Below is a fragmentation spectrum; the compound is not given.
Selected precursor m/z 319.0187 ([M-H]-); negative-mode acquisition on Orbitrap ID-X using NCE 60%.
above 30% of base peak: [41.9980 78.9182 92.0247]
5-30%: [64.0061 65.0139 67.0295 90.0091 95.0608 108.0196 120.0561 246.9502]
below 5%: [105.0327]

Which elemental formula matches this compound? C13H13BrN4O. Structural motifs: amide, benzene ring, pyrazole, aryl bromide. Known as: 4-bromo-N'-[(1-ethyl-1H-pyrazol-4-yl)methylene]benzohydrazide. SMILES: CCn1cc(C=NNC(=O)c2ccc(Br)cc2)cn1.
